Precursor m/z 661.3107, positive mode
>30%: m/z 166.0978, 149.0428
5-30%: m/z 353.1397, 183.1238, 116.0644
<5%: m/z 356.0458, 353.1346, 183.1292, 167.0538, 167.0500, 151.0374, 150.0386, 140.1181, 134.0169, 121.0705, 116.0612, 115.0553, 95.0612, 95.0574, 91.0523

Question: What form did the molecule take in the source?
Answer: [2M+H]+
Question: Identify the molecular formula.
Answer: C17H22N4OS
Question: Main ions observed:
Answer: 183.1238 C8H15N4O+, 166.0978 C8H12N3O+, 149.0428 C9H9S+
Question: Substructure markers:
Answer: 91.0523 = benzyl/tropylium
Question: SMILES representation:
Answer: Cc1[nH]ncc1CCCNC(=O)NC1CCSc2ccccc21
Question: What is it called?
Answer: 1-(3,4-dihydro-2H-1-benzothiopyran-4-yl)-3-[3-(5-methyl-1H-pyrazol-4-yl)propyl]urea
Question: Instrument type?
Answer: Bruker timsTOF Pro 2
Question: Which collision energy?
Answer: 60 eV
Question: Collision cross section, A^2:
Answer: 251.1
